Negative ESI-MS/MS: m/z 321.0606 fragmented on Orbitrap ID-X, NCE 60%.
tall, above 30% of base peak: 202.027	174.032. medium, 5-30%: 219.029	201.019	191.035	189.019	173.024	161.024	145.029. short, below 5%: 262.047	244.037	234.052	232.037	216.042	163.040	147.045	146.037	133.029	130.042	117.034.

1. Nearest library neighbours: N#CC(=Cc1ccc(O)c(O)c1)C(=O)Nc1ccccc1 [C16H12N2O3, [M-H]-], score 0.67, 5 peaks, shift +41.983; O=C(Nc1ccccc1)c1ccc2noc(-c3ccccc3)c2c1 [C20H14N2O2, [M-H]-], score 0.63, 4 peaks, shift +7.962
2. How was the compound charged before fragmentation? [M-H]-
3. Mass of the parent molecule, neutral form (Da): 322.0689
4. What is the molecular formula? C15H14O8
5. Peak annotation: 219.029 C11H7O5-, 202.027 C11H6O4-, 201.019 C11H5O4-, 191.035 C10H7O4-, 189.019 C10H5O4-, 174.032 C10H6O3-, 173.024 C10H5O3-, 161.024 C9H5O3-
6. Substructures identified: ester; phenol; alcohol; methoxy; benzene ring
7. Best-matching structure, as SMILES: COC(=O)c1c(O)c(O)cc2oc3c(c(=O)c12)COC(C)(O)C3
